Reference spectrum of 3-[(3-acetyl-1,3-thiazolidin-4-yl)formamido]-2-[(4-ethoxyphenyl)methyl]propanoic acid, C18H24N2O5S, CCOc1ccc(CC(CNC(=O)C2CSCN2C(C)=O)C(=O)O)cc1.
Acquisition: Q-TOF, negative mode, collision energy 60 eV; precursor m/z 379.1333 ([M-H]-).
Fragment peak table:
+++ (>30%): 127.051, 84.045, 102.001, 85.040. ++ (5-30%): 68.014, 222.116. + (<5%): 132.059, 133.065, 119.051, 118.042, 97.041, 146.061, 109.042.
CCS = 197.7
